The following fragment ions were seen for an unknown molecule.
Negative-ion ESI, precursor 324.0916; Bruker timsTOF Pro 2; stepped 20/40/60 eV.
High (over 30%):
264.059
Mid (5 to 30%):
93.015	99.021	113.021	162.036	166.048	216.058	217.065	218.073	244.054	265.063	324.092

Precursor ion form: [M-H]-. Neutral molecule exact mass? 325.0986. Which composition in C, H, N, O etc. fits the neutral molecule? C13H13F2N5O3. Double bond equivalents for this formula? 9. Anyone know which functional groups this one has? ester; amide; methoxy; benzene ring; aryl fluoride. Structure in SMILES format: COC(=O)C(C)(NC(=O)Cn1cnnn1)c1cc(F)ccc1F.
